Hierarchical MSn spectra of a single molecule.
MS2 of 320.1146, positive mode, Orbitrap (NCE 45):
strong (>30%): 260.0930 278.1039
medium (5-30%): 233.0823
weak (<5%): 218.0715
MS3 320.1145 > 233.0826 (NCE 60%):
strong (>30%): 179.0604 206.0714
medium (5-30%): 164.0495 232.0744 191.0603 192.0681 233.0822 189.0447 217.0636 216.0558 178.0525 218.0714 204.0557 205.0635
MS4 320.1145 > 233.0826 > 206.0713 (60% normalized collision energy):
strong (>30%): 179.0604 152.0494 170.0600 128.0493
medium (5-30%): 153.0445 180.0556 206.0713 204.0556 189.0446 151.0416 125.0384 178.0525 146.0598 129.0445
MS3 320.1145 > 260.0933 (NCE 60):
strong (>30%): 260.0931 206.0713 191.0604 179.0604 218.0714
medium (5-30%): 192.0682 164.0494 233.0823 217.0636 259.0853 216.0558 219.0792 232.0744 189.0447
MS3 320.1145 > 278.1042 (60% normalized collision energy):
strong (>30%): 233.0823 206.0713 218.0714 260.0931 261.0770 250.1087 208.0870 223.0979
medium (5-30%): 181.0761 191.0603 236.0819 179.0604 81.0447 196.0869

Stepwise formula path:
C17H14N5O2+ -(C2H4O2)-> C15H10N5+
C17H14N5O2+ -(C2H2O)-> C15H12N5O+
ADDUCT	[M+H]+
FORMULA	C17H13N5O2
SMILES	COC(=O)c1cc2c([nH]c3ccccc32)c(-c2ccnc(N)n2)n1
